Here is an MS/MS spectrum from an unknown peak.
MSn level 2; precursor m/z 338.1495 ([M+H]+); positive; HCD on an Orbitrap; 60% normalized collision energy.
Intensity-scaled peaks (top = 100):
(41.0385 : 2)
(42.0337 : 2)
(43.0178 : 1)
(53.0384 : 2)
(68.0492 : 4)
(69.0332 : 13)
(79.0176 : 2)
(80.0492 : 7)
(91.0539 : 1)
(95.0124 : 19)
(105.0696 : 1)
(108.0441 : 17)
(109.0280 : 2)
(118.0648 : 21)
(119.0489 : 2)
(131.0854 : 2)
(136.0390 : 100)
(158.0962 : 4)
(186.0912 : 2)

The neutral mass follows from [M+H]+ as 338.1495 - 1.0073 = 337.1422 Da.
Mass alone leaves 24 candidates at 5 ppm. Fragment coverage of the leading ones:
C19H19N3O3 -1.2 ppm, 100%
C13H20N7O2P +1.8 ppm, 100%
C12H16FN9O2 +3.3 ppm, 100%
C16H20FN3O4 -4.6 ppm, 100%
Tied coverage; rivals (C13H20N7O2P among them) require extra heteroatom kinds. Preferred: C19H19N3O3, -1.2 ppm, RDBE 12.
Product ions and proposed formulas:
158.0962 C11H12N+, loss of C8H8N2O3
136.0390 C7H6NO2+, loss of C12H14N2O
118.0648 C8H8N+, loss of C11H12N2O3
108.0441 C6H6NO+, loss of C13H14N2O2
80.0492 C5H6N+, loss of C14H14N2O3
68.0492 C4H6N+, loss of C15H14N2O3
Matched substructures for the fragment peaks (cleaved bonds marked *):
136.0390 *C(=O)c1ccc(=O)n(C)c1
108.0441 *c1ccc(=O)n(C)c1
The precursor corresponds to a C19H19N3O3 species with structure Cc1ccc(-c2nc(CCNC(=O)c3ccc(=O)n(C)c3)co2)cc1.
